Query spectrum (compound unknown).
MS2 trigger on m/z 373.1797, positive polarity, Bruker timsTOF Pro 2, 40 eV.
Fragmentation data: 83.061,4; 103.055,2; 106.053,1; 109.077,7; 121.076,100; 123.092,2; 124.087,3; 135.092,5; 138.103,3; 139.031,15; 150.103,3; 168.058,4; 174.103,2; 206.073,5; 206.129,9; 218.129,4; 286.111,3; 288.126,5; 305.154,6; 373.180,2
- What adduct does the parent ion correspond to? [M+H]+
- What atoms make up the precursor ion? C20H26ClN4O+
- Give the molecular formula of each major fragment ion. 305.154 C16H22ClN4+, 206.129 C11H16N3O+, 139.031 C8H8Cl+, 121.076 C7H9N2+, 109.077 C6H9N2+
- What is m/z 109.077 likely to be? C6H9N2+
- Name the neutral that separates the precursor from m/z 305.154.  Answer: C4H4O
- What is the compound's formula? C20H25ClN4O
- Propose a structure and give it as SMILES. Cn1ccnc1C1CN(CCc2ccc(Cl)cc2)CC1NC(=O)C1CC1
